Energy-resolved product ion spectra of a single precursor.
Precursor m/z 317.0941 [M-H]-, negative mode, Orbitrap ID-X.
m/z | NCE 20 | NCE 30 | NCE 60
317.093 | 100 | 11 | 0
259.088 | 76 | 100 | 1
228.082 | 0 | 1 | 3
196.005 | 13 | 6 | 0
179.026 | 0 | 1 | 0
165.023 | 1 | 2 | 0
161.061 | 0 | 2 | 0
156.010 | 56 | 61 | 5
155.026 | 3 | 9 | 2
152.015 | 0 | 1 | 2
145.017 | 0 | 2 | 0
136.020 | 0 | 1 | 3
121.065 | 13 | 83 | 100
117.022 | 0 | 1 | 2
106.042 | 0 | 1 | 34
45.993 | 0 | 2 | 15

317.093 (C16H14FN2O4-) is most intense at low collision energy but is overtaken by 121.065 (C8H9O-) at high collision energy.
Can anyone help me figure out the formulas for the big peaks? 259.088 C14H12FN2O2-, 196.005 C8H3FNO4-, 121.065 C8H9O-, 106.042 C7H6O-, 45.993 NO2-. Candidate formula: C16H15FN2O4. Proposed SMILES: CCc1ccc(OCC(=O)Nc2ccc(F)c([N+](=O)[O-])c2)cc1.
